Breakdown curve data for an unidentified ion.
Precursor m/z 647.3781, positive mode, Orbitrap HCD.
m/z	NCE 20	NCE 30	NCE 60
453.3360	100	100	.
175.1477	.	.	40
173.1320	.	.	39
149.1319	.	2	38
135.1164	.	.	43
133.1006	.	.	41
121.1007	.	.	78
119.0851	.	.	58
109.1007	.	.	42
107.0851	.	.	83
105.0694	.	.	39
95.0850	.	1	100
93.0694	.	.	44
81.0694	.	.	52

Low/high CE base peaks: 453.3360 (C30H45O3+) / 95.0850 (C7H11+).
Which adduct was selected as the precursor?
[M+H]+
Formula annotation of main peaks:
453.3360 C30H45O3+; 175.1477 C13H19+; 173.1320 C13H17+; 149.1319 C11H17+; 135.1164 C10H15+; 133.1006 C10H13+; 121.1007 C9H13+; 119.0851 C9H11+
Top-ranked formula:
C36H54O10
Compound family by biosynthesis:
Terpenoids > Triterpenoids > Oleanane triterpenoids
Known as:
Monoglucuronylglycyrrhetinic acid
Output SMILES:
CC1(C(=O)O)CCC2(C)CCC3(C)C(=CC(=O)C4C5(C)CCC(OC6OC(C(=O)O)C(O)C(O)C6O)C(C)(C)C5CCC43C)C2C1
Source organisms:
Glycyrrhiza uralensis, Glycyrrhiza inflata, Glycyrrhiza glabra
